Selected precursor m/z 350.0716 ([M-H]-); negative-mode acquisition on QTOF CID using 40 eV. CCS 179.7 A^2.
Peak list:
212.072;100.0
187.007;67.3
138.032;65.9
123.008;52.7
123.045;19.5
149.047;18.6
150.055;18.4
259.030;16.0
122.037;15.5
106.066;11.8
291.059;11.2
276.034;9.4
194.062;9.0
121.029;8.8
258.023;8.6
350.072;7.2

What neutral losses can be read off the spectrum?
C3H6O2 (C3H6O2 (methyl acetate or propionic acid)) to 276.034
MolecularFormula:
C16H17NO6S
Substructures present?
carboxylic acid, methoxy, aniline nitrogen, sulfonamide, benzene ring
Putative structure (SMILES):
C(=O)(O)Cc1ccc(NS(=O)(=O)c2cc(OC)ccc2OC)cc1
